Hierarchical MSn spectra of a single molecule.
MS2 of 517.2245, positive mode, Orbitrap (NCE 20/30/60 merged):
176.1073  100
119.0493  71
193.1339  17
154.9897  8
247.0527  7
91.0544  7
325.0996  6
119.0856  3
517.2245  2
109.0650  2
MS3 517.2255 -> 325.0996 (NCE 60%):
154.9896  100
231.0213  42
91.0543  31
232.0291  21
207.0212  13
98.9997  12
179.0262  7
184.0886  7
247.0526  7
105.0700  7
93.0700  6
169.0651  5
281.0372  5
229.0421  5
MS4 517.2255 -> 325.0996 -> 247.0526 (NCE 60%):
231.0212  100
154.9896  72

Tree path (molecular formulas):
C31H34ClN2O3+ -(C11H16N2O)-> C20H18ClO2+ -(C6H6)-> C14H12ClO2+
1. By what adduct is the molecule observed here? [M+H]+
2. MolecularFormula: C31H33ClN2O3
3. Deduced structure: c1(Cc2c(C(C(C)C)N(CCCN)C(=O)c3ccc(C)cc3)oc3cc(Cl)ccc3c2=O)ccccc1
